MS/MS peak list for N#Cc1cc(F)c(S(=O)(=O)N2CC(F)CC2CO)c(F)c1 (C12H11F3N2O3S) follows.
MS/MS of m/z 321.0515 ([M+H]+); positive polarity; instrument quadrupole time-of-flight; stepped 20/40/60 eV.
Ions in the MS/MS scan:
strong (>30%): 126.0160 154.0104 303.0412 [C12H10F3N2O2S+]
medium (5-30%): 88.0182 138.0157 166.0213 201.9772 [C7H2F2NO2S+] 283.0333
weak (<5%): 111.0050 284.0377
CCS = 161.5
